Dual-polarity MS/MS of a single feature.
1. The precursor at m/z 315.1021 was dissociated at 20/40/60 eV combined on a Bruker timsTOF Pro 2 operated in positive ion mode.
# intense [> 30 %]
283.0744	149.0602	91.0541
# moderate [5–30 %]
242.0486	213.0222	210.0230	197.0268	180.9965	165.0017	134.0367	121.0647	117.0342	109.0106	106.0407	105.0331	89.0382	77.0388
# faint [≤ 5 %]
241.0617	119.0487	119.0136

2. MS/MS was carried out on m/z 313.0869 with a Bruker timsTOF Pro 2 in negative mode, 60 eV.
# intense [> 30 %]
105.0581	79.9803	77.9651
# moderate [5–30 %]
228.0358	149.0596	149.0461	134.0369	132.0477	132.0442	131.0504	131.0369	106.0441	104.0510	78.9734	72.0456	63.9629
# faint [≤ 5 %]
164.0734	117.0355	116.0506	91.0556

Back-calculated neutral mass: 314.0948 from 315.1021 as [M+H]+, 314.0942 from 313.0869 as [M-H]-.
1. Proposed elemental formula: C13H18N2O5S
2. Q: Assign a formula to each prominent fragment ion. from the [M-H]- precursor, 79.9803 H2NO2S-; 78.9734 HNO2S-; 77.9651 NO2S-; 72.0456 C3H6NO-; 63.9629 O2S-
3. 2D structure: CNC(=O)CCNS(=O)(=O)c1cccc(C(=O)OC)c1C
